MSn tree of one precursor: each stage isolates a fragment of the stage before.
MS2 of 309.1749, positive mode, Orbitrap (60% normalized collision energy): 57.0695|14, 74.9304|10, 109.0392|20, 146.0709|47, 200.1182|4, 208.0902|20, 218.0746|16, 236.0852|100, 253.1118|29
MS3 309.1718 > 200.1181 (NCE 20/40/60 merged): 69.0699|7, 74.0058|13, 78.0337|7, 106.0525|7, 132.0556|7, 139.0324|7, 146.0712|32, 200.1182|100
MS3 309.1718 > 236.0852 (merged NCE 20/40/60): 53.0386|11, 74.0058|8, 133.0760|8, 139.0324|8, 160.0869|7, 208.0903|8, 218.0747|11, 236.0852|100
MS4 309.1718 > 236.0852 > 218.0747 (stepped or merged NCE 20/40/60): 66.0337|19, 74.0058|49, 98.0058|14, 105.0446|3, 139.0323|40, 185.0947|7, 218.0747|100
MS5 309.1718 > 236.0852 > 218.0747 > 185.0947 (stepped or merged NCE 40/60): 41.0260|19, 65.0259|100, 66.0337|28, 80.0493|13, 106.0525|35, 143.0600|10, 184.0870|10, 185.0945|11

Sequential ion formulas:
C15H25N4OS+ -(C4H11N)-> C11H14N3OS+ -(H2O)-> C11H12N3S+ -(HS)-> C11H11N3+
1. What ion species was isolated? [M+H]+
2. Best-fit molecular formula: C15H24N4OS
3. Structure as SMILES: CSc1nc(C)cc(N2CCC(C(=O)NC(C)(C)C)C2)n1
4. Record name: N-tert-butyl-1-[6-methyl-2-(methylsulfanyl)pyrimidin-4-yl]pyrrolidine-3-carboxamide
